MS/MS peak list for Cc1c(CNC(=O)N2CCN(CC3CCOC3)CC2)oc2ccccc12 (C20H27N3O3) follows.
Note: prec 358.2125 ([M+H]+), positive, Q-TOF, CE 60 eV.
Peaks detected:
70.0664 42
84.0692 42
87.0930 22
91.0549 118
99.0555 20
99.0923 371
115.0550 271
117.0709 118
125.0715 21
127.0550 87
127.0872 283
128.1083 31
145.0655 999
171.1506 222
